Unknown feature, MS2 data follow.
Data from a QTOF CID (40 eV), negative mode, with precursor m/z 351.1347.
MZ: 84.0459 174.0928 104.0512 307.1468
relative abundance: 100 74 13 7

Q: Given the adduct [M-H]-, what is the neutral mass? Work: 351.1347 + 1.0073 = 352.1420 Da.
76 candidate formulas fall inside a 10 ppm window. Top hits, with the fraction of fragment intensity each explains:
C10H18F2N8O4 +0.2 ppm, 100%
C20H20N2O4 -0.9 ppm, 100%
C15H21ClN6O2 +1.5 ppm, 100%
C14H21N6O3P +2.0 ppm, 100%
C15H20F4N2O3 +2.8 ppm, 100%
Tied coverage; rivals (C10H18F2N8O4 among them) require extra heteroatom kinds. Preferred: C20H20N2O4, -0.9 ppm, RDBE 12.
Product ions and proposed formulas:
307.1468 C19H19N2O2-, loss of carbon dioxide (CO2)
174.0928 C11H12NO-, loss of C9H7NO3
104.0512 C7H6N-, loss of C13H13NO4
84.0459 C4H6NO-, loss of C16H13NO3
The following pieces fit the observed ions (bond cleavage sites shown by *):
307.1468 *c1cccc(CNC(=O)c2cccc(CN3CCCC3=O)c2)c1
174.0928 *c1cccc(CN2CCCC2=O)c1
104.0512 *NCc1cccc(*)c1
84.0459 *N1CCCC1=O
Final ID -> O=C(O)c1cccc(CNC(=O)c2cccc(CN3CCCC3=O)c2)c1 | C20H20N2O4
